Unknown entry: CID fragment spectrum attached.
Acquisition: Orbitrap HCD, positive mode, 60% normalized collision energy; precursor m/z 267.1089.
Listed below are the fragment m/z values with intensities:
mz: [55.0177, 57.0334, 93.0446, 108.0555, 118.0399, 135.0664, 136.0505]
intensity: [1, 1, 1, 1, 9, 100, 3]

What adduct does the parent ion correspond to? [M+H]+. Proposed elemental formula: C11H14N4O4. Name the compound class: Nucleosides, nucleotides, and analogues / Pyrrolopyrimidine nucleosides and nucleotides. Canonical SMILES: OC1C(O)C(CO)OC1n1ccc2c(N)ncnc21. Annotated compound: tubercidin. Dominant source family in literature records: Streptomycetaceae.
